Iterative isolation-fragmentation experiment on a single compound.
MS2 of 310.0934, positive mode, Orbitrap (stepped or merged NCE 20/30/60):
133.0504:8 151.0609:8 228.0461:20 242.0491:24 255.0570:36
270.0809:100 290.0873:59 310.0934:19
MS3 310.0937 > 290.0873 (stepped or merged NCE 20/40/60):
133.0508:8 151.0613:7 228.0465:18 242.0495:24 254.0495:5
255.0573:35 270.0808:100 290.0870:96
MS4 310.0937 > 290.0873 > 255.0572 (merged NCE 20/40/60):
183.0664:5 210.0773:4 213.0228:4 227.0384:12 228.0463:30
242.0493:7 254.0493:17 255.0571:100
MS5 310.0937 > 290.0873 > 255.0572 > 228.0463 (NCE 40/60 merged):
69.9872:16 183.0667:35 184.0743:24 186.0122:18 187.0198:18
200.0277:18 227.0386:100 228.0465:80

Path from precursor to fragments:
C13H14F2N5S+ -(FH)-> C13H13FN5S+ -(CH4F)-> C12H9N5S+ -(CHN)-> C11H8N4S+
1. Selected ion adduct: [M+H]+
2. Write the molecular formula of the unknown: C13H13F2N5S
3. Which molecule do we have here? 5-(difluoromethyl)-N-{6-ethylthieno[2,3-d]pyrimidin-4-yl}-1-methyl-1H-pyrazol-4-amine
4. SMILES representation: n1(C)ncc(Nc2ncnc3sc(CC)cc23)c1C(F)F
